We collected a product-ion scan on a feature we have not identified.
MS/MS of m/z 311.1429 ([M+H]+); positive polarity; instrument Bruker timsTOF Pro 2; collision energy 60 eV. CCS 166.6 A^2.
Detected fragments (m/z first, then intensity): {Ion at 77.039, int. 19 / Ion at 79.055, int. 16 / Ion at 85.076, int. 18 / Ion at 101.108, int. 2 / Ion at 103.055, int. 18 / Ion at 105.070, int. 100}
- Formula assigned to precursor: C15H23N2O3S+
- Identify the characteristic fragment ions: 77.039 = phenyl
- Which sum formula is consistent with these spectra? C15H22N2O3S
- Annotated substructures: amide, sulfonamide, benzene ring, piperazine
- Identity: 1-[(3S)-4-methanesulfonyl-3-methylpiperazin-1-yl]-2-(3-methylphenyl)ethan-1-one
- Top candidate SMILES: Cc1cccc(CC(=O)N2CCN(S(C)(=O)=O)C(C)C2)c1
